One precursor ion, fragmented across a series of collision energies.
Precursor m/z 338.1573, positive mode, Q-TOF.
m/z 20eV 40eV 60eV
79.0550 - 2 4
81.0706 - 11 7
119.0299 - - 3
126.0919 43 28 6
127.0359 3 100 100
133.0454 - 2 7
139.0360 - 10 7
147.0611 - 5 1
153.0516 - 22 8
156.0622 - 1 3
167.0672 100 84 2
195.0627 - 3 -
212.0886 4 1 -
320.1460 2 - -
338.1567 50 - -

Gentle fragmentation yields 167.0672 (C10H9F2+) as the main ion, while stronger fragmentation makes 127.0359 (C7H5F2+) the main ion.
- What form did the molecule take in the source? [M+H]+
- Fragment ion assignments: 167.0672 C10H9F2+; 153.0516 C9H7F2+; 127.0359 C7H5F2+; 126.0919 C7H12NO+; 81.0706 C6H9+
- MolecularFormula: C18H21F2NO3
- SMILES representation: c1cc(F)c(C2(C(=O)NC3CCC(C(=O)O)CC3)CCC2)c(F)c1
